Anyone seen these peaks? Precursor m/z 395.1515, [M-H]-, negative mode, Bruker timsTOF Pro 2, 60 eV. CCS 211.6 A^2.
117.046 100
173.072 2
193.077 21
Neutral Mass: 396.1586
Formula: C24H20N4O2
Fragments: 193.077 C13H9N2-, 117.046 C7H5N2-
Rdbe: 17
Smiles: O=C(Nc1cccc(N2CCCC2=O)c1)c1ccc(-n2cnc3ccccc32)cc1
